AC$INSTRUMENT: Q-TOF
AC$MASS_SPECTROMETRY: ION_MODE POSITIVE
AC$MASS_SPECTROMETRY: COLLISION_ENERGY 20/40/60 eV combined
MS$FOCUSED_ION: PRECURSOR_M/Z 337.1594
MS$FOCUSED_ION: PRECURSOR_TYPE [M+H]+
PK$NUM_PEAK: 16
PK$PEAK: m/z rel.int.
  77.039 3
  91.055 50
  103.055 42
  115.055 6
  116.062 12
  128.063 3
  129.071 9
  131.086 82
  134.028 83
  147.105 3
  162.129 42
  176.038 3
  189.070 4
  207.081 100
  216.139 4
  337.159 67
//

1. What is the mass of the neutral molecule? 336.1508
2. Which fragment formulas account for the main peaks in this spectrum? 134.028 C4H8NO2S+, 131.086 C10H11+, 91.055 C7H7+
3. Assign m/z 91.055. C7H7+
4. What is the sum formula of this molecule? C17H24N2O3S
5. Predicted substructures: amide; sulfonamide; benzene ring
6. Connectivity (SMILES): CN(CC1(c2ccccc2)CC1)C(=O)CCN1CCCS1(=O)=O
